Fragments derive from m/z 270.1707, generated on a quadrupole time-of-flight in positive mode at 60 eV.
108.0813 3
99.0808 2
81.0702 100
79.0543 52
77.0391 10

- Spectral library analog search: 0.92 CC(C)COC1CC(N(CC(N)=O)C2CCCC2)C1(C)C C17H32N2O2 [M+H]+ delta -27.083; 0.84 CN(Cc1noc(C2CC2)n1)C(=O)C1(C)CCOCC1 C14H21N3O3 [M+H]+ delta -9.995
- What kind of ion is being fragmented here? [M+H]+
- Possible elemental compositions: C15H19N5 (-2.3 ppm), C14H23NO4 (+2.7 ppm), C12H25F2NOS (+3.5 ppm), C8H24N5O3P (+6.5 ppm), C12H20FN5O (-6.6 ppm); 11 CHNOPSFCl formulas within 10 ppm
- What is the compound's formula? C14H23NO4
- Which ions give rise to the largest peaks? 108.0813 C7H10N+; 81.0702 C6H9+; 79.0543 C6H7+; 77.0391 C6H5+
- Record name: 3-{[(2-methyloxolan-2-yl)methyl]carbamoyl}cyclohexane-1-carboxylic acid
- In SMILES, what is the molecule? O1CCCC1(C)CNC(=O)C1CCCC(C(=O)O)C1
